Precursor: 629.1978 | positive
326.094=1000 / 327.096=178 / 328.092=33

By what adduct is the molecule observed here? [2M+Na]+
Molecular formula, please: C15H17N3O2S
Instrument: Bruker timsTOF Pro 2
CE: 40 eV
CCS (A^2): 238.1
